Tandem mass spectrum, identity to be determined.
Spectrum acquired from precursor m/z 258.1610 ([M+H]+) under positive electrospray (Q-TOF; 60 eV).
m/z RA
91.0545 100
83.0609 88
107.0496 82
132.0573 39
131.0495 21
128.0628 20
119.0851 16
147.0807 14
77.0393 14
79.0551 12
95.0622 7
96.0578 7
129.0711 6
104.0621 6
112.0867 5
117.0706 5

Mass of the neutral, [M+H]+ basis: 258.1610 - 1.0073 = 257.1537 Da
A 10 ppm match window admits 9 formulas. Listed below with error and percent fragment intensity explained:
C12H20FN3O2 -0.9 ppm, 90%
C15H19N3O +3.5 ppm, 100%
C8H16FN9 +9.5 ppm, 90%
Only C15H19N3O explains m/z 96.0578, assigning it to C4H6N3+; C8H16FN9 does not.
On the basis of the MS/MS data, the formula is C15H19N3O (+3.5 ppm; 8 rings and double bonds).
Peak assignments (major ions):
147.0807 C10H11O+, loss of C5H9N3
131.0495 C9H7O+, loss of C6H13N3
128.0628 C10H8+, loss of C5H12N3O
119.0851 C9H11+, loss of C6H9N3O
107.0496 C7H7O+, loss of C8H13N3
91.0545 C7H7+, loss of C8H13N3O; benzyl/tropylium
83.0609 C4H7N2+, loss of C11H13NO
Final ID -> c1cccc2c1C(NCc1cncn1C)CCCO2 | C15H19N3O
